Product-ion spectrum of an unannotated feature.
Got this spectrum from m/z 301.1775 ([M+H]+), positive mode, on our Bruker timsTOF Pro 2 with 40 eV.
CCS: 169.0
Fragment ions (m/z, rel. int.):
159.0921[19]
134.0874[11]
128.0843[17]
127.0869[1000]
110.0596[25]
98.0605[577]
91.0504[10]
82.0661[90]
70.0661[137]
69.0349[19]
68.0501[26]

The [M+H]+ assignment implies a neutral mass of 301.1775 - 1.0073 = 300.1702 Da.
The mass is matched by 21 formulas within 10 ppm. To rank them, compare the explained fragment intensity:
C15H20N6O +1.2 ppm, 99%
C13H25N4O2P -4.3 ppm, 99%
C14H24N2O5 +5.7 ppm, 98%
Candidates C15H20N6O and C13H25N4O2P explain the spectrum equally; C15H20N6O is correct (+1.2 ppm, RDBE 9).
What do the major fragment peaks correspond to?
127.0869 C6H11N2O+, loss of C9H10N4
98.0605 C5H8NO+, loss of C10H13N5
82.0661 C5H8N+, loss of C10H13N5O
70.0661 C4H8N+, loss of C11H13N5O; pyrrolinium (proline/pyrrolidine immonium)
Bond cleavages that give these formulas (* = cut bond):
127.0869 *CN1CCC(C(N)=O)C1
82.0661 *CN1CCC(*)C1
70.0661 *C1CCN(*)C1
The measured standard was 1-{[1-(2,6-dimethylphenyl)-1H-1,2,3,4-tetrazol-5-yl]methyl}pyrrolidine-3-carboxamide (C15H20N6O), SMILES C(c1nnnn1-c1c(C)cccc1C)N1CCC(C(N)=O)C1.
